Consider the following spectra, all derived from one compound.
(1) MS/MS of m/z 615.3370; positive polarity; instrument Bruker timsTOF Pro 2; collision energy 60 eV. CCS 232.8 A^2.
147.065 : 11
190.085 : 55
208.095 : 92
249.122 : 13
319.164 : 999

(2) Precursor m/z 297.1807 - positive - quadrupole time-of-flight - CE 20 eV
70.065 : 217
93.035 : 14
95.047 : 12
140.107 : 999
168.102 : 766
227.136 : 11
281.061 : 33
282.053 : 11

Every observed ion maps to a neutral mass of 296.1739 from 615.3370 as [2M+Na]+, 296.1734 from 297.1807 as [M+H]+.
FORMULA: C15H24N2O4
FRAGMENTS: from the [2M+Na]+ precursor, 319.164 C15H24N2NaO4+, 208.095 C9H15NNaO3+, 190.085 C9H13NNaO2+
SMILES: N1(C(=O)CCC)CCCC1C(=O)N1CCCC(C(=O)O)C1
